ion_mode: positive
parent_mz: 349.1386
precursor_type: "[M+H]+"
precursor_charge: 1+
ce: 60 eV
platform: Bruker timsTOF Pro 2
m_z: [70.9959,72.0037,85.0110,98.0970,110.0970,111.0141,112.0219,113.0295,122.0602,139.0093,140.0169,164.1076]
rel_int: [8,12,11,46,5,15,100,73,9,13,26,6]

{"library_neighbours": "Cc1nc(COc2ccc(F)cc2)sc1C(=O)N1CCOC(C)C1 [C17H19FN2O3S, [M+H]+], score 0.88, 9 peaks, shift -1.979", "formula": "C18H21FN2O2S", "groups": "amide, benzene ring, piperidine, thiazole, aryl fluoride", "smiles": "Cc1nc(COc2ccc(F)cc2)sc1C(=O)N1CCC(C)CC1", "name": "1-{2-[(4-fluorophenoxy)methyl]-4-methyl-1,3-thiazole-5-carbonyl}-4-methylpiperidine"}
